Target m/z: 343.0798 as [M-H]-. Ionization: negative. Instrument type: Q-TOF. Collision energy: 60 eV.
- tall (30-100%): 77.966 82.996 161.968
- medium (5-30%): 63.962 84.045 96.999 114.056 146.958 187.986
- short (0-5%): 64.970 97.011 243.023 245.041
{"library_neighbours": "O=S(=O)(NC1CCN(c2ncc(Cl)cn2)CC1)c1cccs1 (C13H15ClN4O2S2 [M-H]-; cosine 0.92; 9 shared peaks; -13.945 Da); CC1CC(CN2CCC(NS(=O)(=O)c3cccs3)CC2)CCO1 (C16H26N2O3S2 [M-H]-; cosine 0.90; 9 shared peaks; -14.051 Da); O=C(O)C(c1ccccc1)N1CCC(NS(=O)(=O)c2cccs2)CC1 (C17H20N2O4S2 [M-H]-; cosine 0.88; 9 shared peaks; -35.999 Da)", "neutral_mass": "344.0864", "formula": "C14H20N2O4S2", "precursor_ion": "C14H19N2O4S2-", "fragments": "161.968 C4H4NO2S2-, 82.996 C4H3S-, 77.966 NO2S-", "groups": "amide; sulfonamide; piperidine; thiophene", "smiles": "O=S(=O)(NC1CCN(C(=O)C2CCCO2)CC1)c1cccs1", "name": "N-[1-(oxolane-2-carbonyl)piperidin-4-yl]thiophene-2-sulfonamide"}
